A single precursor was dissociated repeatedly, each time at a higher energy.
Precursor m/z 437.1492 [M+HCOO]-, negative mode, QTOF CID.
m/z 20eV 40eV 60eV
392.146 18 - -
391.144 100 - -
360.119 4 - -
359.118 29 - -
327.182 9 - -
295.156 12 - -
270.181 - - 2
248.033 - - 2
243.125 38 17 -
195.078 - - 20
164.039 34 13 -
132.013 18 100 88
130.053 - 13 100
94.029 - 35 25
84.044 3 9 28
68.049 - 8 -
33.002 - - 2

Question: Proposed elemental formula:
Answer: C18H24N4O4S
Question: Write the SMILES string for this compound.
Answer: COC1CS(=O)(=O)CC1NC(=O)Nc1cnn(-c2ccccc2)c1C(C)C
